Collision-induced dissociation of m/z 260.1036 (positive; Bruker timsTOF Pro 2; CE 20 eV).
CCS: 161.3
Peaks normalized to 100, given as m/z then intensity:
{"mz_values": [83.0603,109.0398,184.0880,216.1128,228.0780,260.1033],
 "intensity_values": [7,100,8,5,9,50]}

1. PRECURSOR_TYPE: [M+H]+
2. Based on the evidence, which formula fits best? C13H13N3O3
3. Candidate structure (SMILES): COC(=O)c1ccc(NC(=O)c2cnn(C)c2)cc1
